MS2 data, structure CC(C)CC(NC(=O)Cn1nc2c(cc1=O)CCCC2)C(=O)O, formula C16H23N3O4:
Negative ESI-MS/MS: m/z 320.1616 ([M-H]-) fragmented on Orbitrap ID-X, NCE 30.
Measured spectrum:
130.0862:100
320.1594:25
141.1023:21
149.0708:17
156.0653:15
139.0866:7
41.9979:5
163.0864:4
191.0811:4
136.0757:4
134.0601:3
